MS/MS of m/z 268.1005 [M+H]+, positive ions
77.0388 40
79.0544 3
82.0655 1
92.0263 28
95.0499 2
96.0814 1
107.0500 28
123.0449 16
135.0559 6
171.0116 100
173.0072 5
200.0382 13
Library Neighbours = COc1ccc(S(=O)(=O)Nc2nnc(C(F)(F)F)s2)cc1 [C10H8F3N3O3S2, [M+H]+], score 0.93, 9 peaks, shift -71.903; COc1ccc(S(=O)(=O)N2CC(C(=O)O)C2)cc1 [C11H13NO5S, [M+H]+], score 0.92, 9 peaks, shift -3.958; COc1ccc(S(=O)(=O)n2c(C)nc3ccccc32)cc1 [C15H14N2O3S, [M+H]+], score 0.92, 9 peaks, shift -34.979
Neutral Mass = 267.0929
Formula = C13H17NO3S
Fragments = 200.0382 C8H10NO3S+; 171.0116 C7H7O3S+; 107.0500 C7H7O+; 92.0263 C6H4O+; 77.0388 C6H5+
Smiles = COc1ccc(S(=O)(=O)N2CC=C(C)CC2)cc1
Instrument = Bruker timsTOF Pro 2
Collision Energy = 20/40/60 eV combined
Ccs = 155.6
